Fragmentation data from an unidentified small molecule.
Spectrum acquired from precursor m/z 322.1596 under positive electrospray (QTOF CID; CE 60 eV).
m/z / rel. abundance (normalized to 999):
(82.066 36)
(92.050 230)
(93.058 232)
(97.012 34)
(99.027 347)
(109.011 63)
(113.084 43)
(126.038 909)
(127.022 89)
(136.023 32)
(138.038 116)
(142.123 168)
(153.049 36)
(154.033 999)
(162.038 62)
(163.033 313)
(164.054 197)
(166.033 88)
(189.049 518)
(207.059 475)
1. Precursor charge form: [M+H]+
2. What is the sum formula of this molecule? C16H23N3O2S
3. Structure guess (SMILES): c12nc(C(C)N3CCOC(CC)C3)[nH]c(=O)c1c(C)c(C)s2
